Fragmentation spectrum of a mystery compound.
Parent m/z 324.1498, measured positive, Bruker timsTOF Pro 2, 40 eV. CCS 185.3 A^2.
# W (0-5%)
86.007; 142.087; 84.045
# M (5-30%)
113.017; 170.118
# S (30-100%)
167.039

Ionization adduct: [M+H]+
Elemental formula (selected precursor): C14H22N5O2S+
Based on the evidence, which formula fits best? C14H21N5O2S
Substructure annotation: amide, aniline nitrogen, morpholine, imidazole
Translate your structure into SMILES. Cc1cn2nc(NCCC(=O)N3CC(C)OC(C)C3)sc2n1
